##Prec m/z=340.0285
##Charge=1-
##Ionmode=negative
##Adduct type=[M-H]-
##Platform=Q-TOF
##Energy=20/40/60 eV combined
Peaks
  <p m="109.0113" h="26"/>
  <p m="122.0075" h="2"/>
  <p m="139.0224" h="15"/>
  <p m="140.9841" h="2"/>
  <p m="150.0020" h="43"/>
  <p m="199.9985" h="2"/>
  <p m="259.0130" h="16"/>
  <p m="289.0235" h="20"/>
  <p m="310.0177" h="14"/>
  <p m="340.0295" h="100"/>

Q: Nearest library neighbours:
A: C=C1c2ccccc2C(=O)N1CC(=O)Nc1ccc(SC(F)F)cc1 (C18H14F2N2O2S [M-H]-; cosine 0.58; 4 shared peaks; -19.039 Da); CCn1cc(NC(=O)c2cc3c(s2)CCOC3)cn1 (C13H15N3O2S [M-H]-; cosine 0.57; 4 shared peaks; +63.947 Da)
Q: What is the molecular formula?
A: C15H13F2NO2S2
Q: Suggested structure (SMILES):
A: O=C(Nc1ccc(SC(F)F)cc1)c1cc2c(s1)CCOC2
